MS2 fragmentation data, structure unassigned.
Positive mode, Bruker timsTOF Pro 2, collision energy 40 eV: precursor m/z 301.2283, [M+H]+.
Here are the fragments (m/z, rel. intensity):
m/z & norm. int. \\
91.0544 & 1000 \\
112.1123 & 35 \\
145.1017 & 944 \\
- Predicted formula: C19H28N2O
- Elucidated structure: c1ccccc1C1(C(=O)N2CCC(N)C(C)(C)C2)CCCC1
